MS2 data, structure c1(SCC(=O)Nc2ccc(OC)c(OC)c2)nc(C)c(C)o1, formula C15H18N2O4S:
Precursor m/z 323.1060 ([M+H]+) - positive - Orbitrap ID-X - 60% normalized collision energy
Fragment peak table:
| m/z | rel. int. | ion |
|---|---|---|
| 82.065 | 999 |  |
| 142.032 | 650 | C6H8NOS+ |
| 55.054 | 590 |  |
| 163.063 | 393 | C9H9NO2+ |
| 128.016 | 360 | C5H6NOS+ |
| 100.021 | 329 | C4H6NS+ |
| 148.039 | 294 | C8H6NO2+ |
| 162.055 | 155 | C9H8NO2+ |
| 135.068 | 154 | C8H9NO+ |
| 42.034 | 123 | C2H4N+ |
| 98.060 | 118 | C5H8NO+ |
| 170.027 | 117 | C7H8NO2S+ |
| 134.060 | 84 | C8H8NO+ |
| 138.055 | 82 | C7H8NO2+ |
| 54.034 | 79 | C3H4N+ |
| 58.995 | 72 | C2H3S+ |
| 177.079 | 58 | C10H11NO2+ |
| 151.075 | 51 |  |
| 166.086 | 44 | C9H12NO2+ |
| 198.037 | 43 |  |
